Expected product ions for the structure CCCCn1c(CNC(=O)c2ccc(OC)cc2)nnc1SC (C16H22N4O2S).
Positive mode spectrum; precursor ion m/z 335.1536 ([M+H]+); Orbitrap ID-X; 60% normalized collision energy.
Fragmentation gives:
135.045, 100 <C8H7O2+>
125.060, 8
95.049, 7 <C6H7O+>
101.017, 3
105.045, 3 <C6H5N2+>
92.026, 2 <C6H4O+>
